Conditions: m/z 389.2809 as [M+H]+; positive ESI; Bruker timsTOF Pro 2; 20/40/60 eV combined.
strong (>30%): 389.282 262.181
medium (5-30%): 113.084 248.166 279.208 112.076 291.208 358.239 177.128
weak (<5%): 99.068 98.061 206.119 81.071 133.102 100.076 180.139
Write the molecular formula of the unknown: C23H36N2O3. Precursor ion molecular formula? C23H37N2O3+. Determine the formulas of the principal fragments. 279.208 C16H27N2O2+, 262.181 C16H24NO2+, 248.166 C15H22NO2+, 113.084 C6H11NO+, 112.076 C6H10NO+. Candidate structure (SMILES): CC(Oc1cccc(C(C)(C)C)c1)C(=O)N1CCN(C)C2(CCOCC2)CC1.
